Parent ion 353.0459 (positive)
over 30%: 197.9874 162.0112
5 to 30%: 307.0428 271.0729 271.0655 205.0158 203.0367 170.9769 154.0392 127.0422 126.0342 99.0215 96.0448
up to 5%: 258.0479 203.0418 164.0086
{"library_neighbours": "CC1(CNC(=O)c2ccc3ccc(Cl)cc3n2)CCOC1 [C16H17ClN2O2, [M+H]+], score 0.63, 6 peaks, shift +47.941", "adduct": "[M+H]+", "candidate_formulas": "C10H17ClF3N2O2PS (-0.8 ppm), C16H14Cl2N2O3 (+1.4 ppm), C14H13ClN4O3S (-3.0 ppm), C10H15Cl2N6O2P (+4.3 ppm), C11H12F3N4O2PS (+4.4 ppm); 154 CHNOPSFCl formulas within 10 ppm", "formula": "C16H14Cl2N2O3", "smiles": "Cc1nc(C=Cc2c(Cl)cccc2Cl)[nH]c(=O)c1CCC(=O)O", "name": "3-{2-[2-(2,6-dichlorophenyl)ethenyl]-4-methyl-6-oxo-1,6-dihydropyrimidin-5-yl}propanoic acid", "instrument": "Bruker timsTOF Pro 2", "collision_energy": "60 eV", "ccs": "182.5"}
